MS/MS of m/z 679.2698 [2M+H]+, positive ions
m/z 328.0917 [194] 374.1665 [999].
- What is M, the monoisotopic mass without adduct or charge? 339.1307
- Top-ranked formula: C15H16F3N5O
- Instrument: Bruker timsTOF Pro 2
- Collision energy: 20 eV
- CCS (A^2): 235.4
